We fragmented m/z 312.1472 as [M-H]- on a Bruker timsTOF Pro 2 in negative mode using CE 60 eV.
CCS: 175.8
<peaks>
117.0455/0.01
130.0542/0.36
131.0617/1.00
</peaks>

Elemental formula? C16H19N5O2
Composition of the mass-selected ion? C16H18N5O2-
Determine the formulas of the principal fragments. 131.0617 C8H7N2-
Substructures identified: amide; benzene ring
Enter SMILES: O=C(CCNC(=O)C1CCC1)Nc1ccccc1-n1ccnn1
